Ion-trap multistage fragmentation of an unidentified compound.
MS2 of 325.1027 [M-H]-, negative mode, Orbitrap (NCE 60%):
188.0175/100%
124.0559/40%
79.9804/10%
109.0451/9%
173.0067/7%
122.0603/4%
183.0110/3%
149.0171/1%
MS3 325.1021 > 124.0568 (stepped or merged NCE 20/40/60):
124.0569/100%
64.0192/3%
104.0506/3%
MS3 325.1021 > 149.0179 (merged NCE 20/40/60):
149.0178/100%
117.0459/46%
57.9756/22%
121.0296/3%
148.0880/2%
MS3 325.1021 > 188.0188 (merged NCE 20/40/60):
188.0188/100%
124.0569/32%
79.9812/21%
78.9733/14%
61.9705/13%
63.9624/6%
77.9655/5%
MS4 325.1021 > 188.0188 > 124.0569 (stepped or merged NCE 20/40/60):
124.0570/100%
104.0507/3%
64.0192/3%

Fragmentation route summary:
C15H18FN2O3S- -(C8H11NO)-> C7H7FNO2S-
{"formula": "C15H19FN2O3S", "smiles": "Cc1cc(S(=O)(=O)NCCC(O)c2cccn2C)ccc1F"}
